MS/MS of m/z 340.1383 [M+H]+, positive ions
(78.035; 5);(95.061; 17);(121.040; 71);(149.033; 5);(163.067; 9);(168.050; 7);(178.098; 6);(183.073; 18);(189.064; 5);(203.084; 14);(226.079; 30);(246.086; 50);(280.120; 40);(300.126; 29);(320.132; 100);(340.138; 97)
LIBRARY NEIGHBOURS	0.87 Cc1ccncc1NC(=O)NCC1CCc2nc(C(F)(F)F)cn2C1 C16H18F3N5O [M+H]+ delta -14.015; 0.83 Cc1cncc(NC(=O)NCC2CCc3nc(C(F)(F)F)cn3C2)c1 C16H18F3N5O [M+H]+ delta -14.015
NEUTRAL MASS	339.1307
CANDIDATE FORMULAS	C10H22FN7OS2 (-0.3 ppm), C15H16F3N5O (+1.0 ppm), C11H22ClF4N3O2 (-7.8 ppm), C15H21F4NOS (+8.9 ppm); 51 CHNOPSFCl formulas within 10 ppm
FORMULA	C15H16F3N5O
SMILES	O=C(NCC1CCc2nc(C(F)(F)F)cn2C1)Nc1cccnc1
INSTRUMENT	Bruker timsTOF Pro 2
COLLISION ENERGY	20/40/60 eV combined
CCS	170.7
